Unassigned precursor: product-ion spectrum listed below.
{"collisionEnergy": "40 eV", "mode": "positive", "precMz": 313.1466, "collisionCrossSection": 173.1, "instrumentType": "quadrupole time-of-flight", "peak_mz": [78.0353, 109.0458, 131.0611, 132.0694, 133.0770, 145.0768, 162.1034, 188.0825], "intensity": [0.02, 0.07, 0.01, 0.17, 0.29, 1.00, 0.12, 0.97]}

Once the [M+H]+ adduct is accounted for, M = 313.1466 - 1.0073 = 312.1393 Da.
35 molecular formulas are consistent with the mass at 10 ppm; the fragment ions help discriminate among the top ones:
C14H18F2N4O2 -1.5 ppm, 100%
C17H17FN4O +2.2 ppm, 100%
C10H14F2N10 +7.1 ppm, 100%
Explained-intensity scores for C17H17FN4O and C10H14F2N10 are indistinguishable; the molecular formula is C17H17FN4O (+2.2 ppm, RDBE 11).
Taking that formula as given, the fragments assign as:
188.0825 C10H10N3O+, loss of C7H8FN
109.0458 C7H6F+, loss of C10H12N4O; fluorobenzyl
Fragment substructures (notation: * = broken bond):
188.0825 *C(=O)NCCc1cn2ccccc2n1
109.0458 *Cc1ccc(F)cc1
Taken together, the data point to O=C(NCCc1cn2ccccc2n1)NCc1ccc(F)cc1 (C17H17FN4O).
